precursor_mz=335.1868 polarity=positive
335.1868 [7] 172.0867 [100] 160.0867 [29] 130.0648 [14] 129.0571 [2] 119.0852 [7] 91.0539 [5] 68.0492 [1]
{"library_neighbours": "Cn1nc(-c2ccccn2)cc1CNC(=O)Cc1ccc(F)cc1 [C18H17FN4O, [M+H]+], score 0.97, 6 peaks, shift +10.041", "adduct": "[M+H]+", "neutral_mass": "334.1794", "candidate_formulas": "C20H22N4O (+0.5 ppm), C14H27ClF4N2 (-1.1 ppm), C19H26O5 (+4.5 ppm); 17 CHNOPSFCl formulas within 5 ppm", "formula": "C20H22N4O", "precursor_ion": "C20H23N4O+", "fragments": "172.0867 C10H10N3+; 160.0867 C9H10N3+; 130.0648 C9H8N+; 119.0852 C9H11+; 91.0539 C7H7+", "smiles": "CCC(C(=O)NCc1cc(-c2ccccn2)nn1C)c1ccccc1", "instrument": "Orbitrap ID-X", "collision_energy": "NCE 45%"}
